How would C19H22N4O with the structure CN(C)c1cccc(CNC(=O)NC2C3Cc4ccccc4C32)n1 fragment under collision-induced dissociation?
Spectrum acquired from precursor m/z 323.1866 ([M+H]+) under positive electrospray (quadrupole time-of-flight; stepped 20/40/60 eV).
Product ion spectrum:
|mz|Int.|ion|
|---:|---:|---:|
|94.066|34|C6H8N+|
|106.066|37|C7H8N+|
|120.069|10|C7H8N2+|
|129.070|8|C10H9+|
|135.092|100|C8H11N2+|
|152.119|45|C8H14N3+|
|178.098|86|C9H12N3O+|
|323.188|49|C19H23N4O+|
